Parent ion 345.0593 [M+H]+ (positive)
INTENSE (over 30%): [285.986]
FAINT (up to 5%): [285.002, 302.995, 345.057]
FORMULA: C17H17BrN2O
PRECURSOR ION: C17H18BrN2O+
FRAGMENTS: 285.986 C14H9BrNO+
SMILES: CCCN1C(=O)c2ccccc2NC1c1ccc(Br)cc1
INSTRUMENT: Orbitrap ID-X
COLLISION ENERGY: 30% (normalized)
